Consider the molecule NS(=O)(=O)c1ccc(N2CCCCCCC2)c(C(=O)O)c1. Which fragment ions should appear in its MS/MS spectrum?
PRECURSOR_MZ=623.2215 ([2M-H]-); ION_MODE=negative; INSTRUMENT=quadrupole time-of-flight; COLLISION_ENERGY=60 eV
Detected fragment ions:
78.9730:8 <HNO2S->
79.9811:4 <H2NO2S->
146.0611:2 <C9H8NO->
156.0120:60 <C6H6NO2S->
168.0128:7 <C7H6NO2S->
194.0274:12 <C9H8NO2S->
203.1555:5
267.1171:100 <C13H19N2O2S->
CCS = 233.0
